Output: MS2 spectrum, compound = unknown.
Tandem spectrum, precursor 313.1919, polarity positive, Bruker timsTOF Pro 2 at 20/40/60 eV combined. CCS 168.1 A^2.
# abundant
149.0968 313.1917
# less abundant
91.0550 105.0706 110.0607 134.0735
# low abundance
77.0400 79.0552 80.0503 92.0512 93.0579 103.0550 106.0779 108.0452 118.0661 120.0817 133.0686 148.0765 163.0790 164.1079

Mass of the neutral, [M+H]+ basis: 313.1919 - 1.0073 = 312.1846 Da
Only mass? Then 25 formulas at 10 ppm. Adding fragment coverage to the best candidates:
C16H25FN2O3 -1.0 ppm, 95%
C17H29O3P -2.6 ppm, 71%
C19H24N2O2 +2.7 ppm, 92%
C12H21FN8O +7.6 ppm, 95%
C16H28N2O2S -8.1 ppm, 95%
Rather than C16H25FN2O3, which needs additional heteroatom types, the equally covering C19H24N2O2 is selected (+2.7 ppm, RDBE 9).
Diagnostic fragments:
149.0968 C10H13O+, loss of C9H12N2O
134.0735 C9H10O+, loss of C10H15N2O
110.0607 C6H8NO+, loss of C13H17NO
106.0779 C8H10+, loss of C11H15N2O2
105.0706 C8H9+, loss of C11H16N2O2
93.0579 C6H7N+, loss of C13H18NO2
91.0550 C7H7+, loss of C12H18N2O2; benzyl/tropylium
Pretty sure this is COc1c(C)cc(CNC2CCOC2c2cccnc2)cc1C - formula checks out as C19H24N2O2.
